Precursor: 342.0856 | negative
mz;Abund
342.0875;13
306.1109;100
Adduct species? [M+Cl]-
Neutral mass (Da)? 307.1166
Candidate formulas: C11H21ClF3NO3 (0.0 ppm), C12H19F2N3O2S (-1.3 ppm), C10H13F4N7 (-2.1 ppm), C9H17F4N3O4 (+2.2 ppm), C14H23ClFNOS (-3.6 ppm); 16 CHNOPSFCl formulas within 5 ppm
What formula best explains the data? C12H19F2N3O2S
Structural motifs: sulfonamide, pyrazole
Top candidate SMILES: CC(C)n1cc(S(=O)(=O)NC2CCC(F)(F)CC2)cn1
MS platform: Orbitrap ID-X
Which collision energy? NCE 15
